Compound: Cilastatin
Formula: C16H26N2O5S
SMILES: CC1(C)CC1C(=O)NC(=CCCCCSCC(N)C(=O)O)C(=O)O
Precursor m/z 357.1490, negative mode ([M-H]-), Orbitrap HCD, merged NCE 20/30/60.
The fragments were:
41.9983 14 CNO-
112.0766 34 C6H10NO-
113.0428 8 C6H9S-
130.0696 6 C6H12NS-
192.1389 10 C12H18NO-
226.1264 100 C12H20NOS-
313.1583 35 C15H25N2O3S-
357.1481 65 C16H25N2O5S-
